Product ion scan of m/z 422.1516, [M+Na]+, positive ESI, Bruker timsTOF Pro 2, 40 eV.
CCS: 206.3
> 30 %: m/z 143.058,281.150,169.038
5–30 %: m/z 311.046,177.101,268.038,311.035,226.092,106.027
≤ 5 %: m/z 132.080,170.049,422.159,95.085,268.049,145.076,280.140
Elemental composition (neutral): C21H25N3O3S. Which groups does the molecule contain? aniline nitrogen, sulfonamide, urea, benzene ring. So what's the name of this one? N-[(2-benzenesulfonamidophenyl)methyl]-3-(cyclopropylmethyl)azetidine-1-carboxamide. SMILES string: O=C(NCc1ccccc1NS(=O)(=O)c1ccccc1)N1CC(CC2CC2)C1.
